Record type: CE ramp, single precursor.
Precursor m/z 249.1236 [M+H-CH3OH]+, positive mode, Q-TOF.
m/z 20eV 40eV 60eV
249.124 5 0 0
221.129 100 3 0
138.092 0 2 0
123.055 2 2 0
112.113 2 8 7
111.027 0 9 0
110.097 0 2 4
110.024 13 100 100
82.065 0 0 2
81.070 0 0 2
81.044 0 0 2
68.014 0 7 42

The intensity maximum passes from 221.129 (C12H17N2O2+) at low energy to 110.024 (C5H4NO2+) at high energy.
formula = C14H20N2O4
smiles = COC(=O)C1(N(C)C(=O)c2ncoc2C)CCCCC1
